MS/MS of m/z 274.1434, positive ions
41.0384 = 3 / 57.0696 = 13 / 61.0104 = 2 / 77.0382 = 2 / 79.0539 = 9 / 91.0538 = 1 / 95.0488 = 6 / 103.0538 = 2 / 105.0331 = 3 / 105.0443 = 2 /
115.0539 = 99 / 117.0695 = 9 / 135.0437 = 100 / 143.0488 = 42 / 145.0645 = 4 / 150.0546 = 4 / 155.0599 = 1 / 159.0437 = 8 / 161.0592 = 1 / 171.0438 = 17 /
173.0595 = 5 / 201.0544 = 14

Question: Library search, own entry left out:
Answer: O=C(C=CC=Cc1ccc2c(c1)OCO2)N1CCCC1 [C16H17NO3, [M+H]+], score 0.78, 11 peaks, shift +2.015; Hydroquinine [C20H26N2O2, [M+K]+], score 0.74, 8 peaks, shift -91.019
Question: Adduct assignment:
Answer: [M+H]+
Question: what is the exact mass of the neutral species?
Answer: 273.1365
Question: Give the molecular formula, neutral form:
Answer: C16H19NO3
Question: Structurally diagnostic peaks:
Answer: 57.0696 = butyl cation
Question: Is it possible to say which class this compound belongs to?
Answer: Organoheterocyclic compounds > Benzodioxoles
Question: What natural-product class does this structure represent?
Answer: Shikimates and Phenylpropanoids / Phenylpropanoids (C6-C3)
Question: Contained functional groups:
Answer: amide; benzene ring
Question: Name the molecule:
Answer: Piperlonguminine
Question: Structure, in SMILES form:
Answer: CC(C)CNC(=O)C=CC=Cc1ccc2c(c1)OCO2
Question: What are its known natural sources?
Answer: Piper longum, Piper retrofractum, Zanthoxylum lemairei, Piper scutifolium and others
Question: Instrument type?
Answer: Orbitrap ID-X
Question: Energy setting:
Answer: NCE 60
